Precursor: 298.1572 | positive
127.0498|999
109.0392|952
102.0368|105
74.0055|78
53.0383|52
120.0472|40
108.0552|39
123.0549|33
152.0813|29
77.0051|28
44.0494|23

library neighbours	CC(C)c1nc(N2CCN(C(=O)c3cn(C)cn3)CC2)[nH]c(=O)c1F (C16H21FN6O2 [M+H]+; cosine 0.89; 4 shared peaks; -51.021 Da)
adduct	[M+H]+
formula	C14H23N3O2S
fragments	120.0472 C4H10NOS+, 109.0392 C5H5N2O+, 108.0552 C5H6N3+, 102.0368 C4H8NS+, 74.0055 C2H4NS+, 53.0383 C4H5+
groups	amide; pyrazole
smiles	CCC(CC)n1nc(C)cc1C(=O)N1CC[S+]([O-])CC1
name	4-[3-methyl-1-(pentan-3-yl)-1H-pyrazole-5-carbonyl]-1lambda4-thiomorpholin-1-one
instrument	Orbitrap ID-X
collision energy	NCE 60%
